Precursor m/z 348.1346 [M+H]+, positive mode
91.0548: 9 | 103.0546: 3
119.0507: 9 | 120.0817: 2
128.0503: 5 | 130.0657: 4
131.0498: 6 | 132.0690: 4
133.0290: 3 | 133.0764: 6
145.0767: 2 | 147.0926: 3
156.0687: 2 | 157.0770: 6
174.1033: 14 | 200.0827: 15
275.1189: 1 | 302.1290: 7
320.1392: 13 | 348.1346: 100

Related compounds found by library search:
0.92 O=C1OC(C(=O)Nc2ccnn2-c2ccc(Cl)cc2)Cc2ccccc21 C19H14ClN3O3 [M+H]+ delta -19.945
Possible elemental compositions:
C20H17N3O3 (+1.0 ppm), C10H15F2N9O3 (+2.1 ppm), C11H26ClN3O5S (-2.4 ppm), C11H24F2N3O3PS (+8.4 ppm); 75 CHNOPSFCl formulas within 10 ppm
Chemical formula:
C20H17N3O3
Identify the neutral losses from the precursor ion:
CO (carbon monoxide) to 320.1392; CH2O2 (formic acid (or H2O + CO)) to 302.1290
Can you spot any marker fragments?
91.0548 = benzyl/tropylium
Please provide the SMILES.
Cc1ccccc1-n1nccc1NC(=O)C1Cc2ccccc2C(=O)O1
Instrument:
Bruker timsTOF Pro 2
Energy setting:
stepped 20/40/60 eV
CCS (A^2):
179.0
